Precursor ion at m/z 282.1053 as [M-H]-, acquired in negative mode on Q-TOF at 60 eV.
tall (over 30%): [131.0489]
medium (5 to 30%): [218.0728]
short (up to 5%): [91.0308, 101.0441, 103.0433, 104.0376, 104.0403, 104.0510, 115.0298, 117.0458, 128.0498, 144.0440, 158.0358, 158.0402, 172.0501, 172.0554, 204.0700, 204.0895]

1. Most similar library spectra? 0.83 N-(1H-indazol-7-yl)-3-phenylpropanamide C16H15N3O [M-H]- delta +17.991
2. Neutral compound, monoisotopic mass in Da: 283.1121
3. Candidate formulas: C16H14FN3O (+1.7 ppm), C16H17N3S (-6.2 ppm), C11H23ClNO3P (+7.7 ppm); 21 CHNOPSFCl formulas within 10 ppm
4. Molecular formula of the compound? C16H14FN3O
5. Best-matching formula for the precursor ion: C16H13FN3O-
6. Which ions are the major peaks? 158.0358 C8H4N3O-, 144.0440 C9H6NO-, 131.0489 C9H7O-
7. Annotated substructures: amide, benzene ring, pyrazole, aryl fluoride
8. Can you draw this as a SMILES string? O=C(CCc1ccccc1F)Nc1cccc2cn[nH]c12
